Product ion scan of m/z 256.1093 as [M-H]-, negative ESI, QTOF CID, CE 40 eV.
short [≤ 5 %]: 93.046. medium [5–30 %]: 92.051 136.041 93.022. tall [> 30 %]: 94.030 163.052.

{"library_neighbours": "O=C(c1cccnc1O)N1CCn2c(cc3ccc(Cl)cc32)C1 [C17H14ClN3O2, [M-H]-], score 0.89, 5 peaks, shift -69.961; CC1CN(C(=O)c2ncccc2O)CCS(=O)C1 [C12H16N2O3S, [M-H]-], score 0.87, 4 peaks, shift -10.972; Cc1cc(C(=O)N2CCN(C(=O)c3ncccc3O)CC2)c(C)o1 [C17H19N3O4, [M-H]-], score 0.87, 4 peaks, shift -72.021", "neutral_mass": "257.1164", "formula": "C14H15N3O2", "precursor_ion": "C14H14N3O2-", "fragments": "163.052 C8H7N2O2-; 136.041 C7H6NO2-; 94.030 C5H4NO-; 93.022 C5H3NO-; 92.051 C6H6N-", "groups": "amide, pyridine", "smiles": "CC1c2cccn2CCN1C(=O)c1cccnc1O", "name": "3-{1-methyl-1H,2H,3H,4H-pyrrolo[1,2-a]pyrazine-2-carbonyl}pyridin-2-ol"}
